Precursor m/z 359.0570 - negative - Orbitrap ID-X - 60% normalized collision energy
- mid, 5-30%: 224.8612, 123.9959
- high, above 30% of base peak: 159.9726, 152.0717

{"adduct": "[M+HCOO]-", "candidate_formulas": "C14H16Cl2N2O2 (-0.3 ppm), C8H13F2N4O5P (-1.2 ppm), C10H17ClFN2O4P (-3.4 ppm), C10H8F2N6O4 (+4.1 ppm); 42 CHNOPSFCl formulas within 5 ppm", "formula": "C14H16Cl2N2O2", "fragments": "159.9726 C6H4Cl2N-, 152.0717 C8H10NO2-, 123.9959 C6H3ClN-", "smiles": "NC(=O)C1CCCCC1C(=O)Nc1ccc(Cl)c(Cl)c1", "name": "Lu AF21934"}
